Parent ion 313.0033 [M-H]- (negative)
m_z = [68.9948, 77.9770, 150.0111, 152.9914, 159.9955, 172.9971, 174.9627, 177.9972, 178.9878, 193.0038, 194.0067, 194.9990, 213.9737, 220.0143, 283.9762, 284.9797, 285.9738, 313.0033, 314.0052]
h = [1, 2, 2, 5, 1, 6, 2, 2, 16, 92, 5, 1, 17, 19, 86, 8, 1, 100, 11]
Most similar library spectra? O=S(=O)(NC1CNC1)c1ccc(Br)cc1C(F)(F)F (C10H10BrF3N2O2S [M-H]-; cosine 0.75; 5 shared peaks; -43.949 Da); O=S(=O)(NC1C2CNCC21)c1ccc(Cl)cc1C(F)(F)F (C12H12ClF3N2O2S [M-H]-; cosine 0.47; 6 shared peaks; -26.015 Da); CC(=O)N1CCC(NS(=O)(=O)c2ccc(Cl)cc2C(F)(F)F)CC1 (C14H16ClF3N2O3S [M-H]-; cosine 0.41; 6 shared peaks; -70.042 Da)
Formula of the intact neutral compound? C10H10ClF3N2O2S
What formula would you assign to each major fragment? 283.9762 C9H6ClF3NO2S-; 213.9737 C8H5ClNO2S-; 178.9878 C7H3ClF3-
What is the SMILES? N1CC(NS(=O)(=O)c2ccc(Cl)cc2C(F)(F)F)C1
Instrument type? Bruker timsTOF Pro 2
Energy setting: 20/40/60 eV combined
CCS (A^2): 167.9
